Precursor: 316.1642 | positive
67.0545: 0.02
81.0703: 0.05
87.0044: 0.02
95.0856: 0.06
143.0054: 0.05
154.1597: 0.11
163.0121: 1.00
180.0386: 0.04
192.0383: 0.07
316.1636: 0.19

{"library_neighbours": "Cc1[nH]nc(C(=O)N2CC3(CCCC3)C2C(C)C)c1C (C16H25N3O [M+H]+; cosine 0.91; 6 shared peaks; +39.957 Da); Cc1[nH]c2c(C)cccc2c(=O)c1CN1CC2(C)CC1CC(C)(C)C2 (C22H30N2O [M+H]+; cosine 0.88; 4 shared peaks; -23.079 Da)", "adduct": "[M+H]+", "neutral_mass": "315.1558", "candidate_formulas": "C12H21F4N3O2 (-0.2 ppm), C15H20F3N3O (+3.4 ppm), C8H23FN7O3P (-4.7 ppm), C10H27ClN5O2P (-6.9 ppm); 32 CHNOPSFCl formulas within 10 ppm", "formula": "C15H20F3N3O", "precursor_ion": "C15H21F3N3O+", "smiles": "O=C(c1cc(C(F)(F)F)n[nH]1)N1CCC2(CCCCC2)CC1", "instrument": "Bruker timsTOF Pro 2", "collision_energy": "40 eV", "ccs": "172.8"}
